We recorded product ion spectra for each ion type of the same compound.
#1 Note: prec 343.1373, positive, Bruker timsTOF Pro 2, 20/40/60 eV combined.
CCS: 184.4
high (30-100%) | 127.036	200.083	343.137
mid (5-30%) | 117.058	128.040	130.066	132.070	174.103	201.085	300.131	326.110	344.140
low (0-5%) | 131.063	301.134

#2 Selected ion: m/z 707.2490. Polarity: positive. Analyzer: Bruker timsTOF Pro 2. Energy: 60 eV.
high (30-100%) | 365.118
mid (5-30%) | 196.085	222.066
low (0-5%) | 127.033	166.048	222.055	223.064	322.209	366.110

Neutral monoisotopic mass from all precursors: 342.1300 from 343.1373 as [M+H]+; 342.1299 from 707.2490 as [2M+Na]+.
formula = C18H16F2N4O
fragments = from the [M+H]+ precursor, 326.110 C18H14F2N3O+; 200.083 C11H10N3O+; 174.103 C10H12N3+; 127.036 C7H5F2+
smiles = Cc1cc(NC(=O)NCc2ccc(F)cc2F)nn1-c1ccccc1
name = 1-[(2,4-difluorophenyl)methyl]-3-(5-methyl-1-phenyl-1H-pyrazol-3-yl)urea
